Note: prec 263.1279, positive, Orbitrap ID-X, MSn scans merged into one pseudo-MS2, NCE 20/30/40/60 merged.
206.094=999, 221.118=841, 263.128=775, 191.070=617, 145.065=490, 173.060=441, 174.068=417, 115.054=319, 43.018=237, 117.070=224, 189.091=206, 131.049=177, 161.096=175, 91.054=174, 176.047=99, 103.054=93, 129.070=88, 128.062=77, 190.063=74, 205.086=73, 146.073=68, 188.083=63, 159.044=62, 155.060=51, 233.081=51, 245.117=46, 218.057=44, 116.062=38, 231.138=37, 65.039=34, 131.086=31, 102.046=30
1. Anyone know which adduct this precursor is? [M+H]+
2. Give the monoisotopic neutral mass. 262.1205
3. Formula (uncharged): C15H18O4
4. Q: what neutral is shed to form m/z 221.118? C2H2O
